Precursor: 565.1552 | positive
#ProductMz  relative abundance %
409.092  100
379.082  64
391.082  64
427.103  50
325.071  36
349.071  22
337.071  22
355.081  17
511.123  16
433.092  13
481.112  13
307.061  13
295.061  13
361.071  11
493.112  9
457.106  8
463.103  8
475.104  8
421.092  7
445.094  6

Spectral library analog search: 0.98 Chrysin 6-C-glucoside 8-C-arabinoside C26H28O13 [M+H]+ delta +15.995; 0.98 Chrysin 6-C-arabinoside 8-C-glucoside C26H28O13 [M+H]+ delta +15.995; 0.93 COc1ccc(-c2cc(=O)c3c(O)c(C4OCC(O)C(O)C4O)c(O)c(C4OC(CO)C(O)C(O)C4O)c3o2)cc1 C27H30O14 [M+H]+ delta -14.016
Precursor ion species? [M+H]+
Monoisotopic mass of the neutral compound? 564.1479
Give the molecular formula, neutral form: C26H28O14
Fragmentation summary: 409.092 C22H17O8+, 391.082 C22H15O7+, 379.082 C21H15O7+
Rings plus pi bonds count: 13
Biosynthetic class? Shikimates and Phenylpropanoids / Flavonoids
Predicted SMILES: c12oc(-c3ccc(O)cc3)cc(=O)c1c(O)c(C1OC(CO)C(O)C(O)C1O)c(O)c2C1OCC(O)C(O)C1O
Q: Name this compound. Schaftoside
MS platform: Orbitrap ID-X
Energy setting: 30% (normalized)
